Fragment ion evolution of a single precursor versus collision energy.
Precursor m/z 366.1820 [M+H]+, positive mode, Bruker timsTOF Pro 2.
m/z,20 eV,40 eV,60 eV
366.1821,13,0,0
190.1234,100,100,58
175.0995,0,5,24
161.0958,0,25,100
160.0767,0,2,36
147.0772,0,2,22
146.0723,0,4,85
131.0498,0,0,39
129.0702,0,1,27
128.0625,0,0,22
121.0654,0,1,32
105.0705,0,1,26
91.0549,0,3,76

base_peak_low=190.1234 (C12H16NO+); base_peak_high=161.0958 (C11H13O+)
Determine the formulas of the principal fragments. 190.1234 C12H16NO+, 175.0995 C11H13NO+, 161.0958 C11H13O+, 160.0767 C10H10NO+, 146.0723 C8H8N3+, 131.0498 C9H7O+, 129.0702 C10H9+, 128.0625 C10H8+
Formula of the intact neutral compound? C21H23N3O3
Molecular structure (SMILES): COc1ccc(-c2nc(CN3CCc4cccc(OC)c4CC3)no2)cc1
